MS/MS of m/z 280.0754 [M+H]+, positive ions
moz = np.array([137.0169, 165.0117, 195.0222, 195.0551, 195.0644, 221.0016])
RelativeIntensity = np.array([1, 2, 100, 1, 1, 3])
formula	C12H13N3O3S
precursor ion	C12H14N3O3S+
fragments	195.0222 C8H7N2O2S+
groups	urea, benzene ring, thiazole
smiles	c12cc3c(cc1sc(NC(=O)NC(C)C)n2)OCO3
instrument	Orbitrap ID-X
collision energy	NCE 30
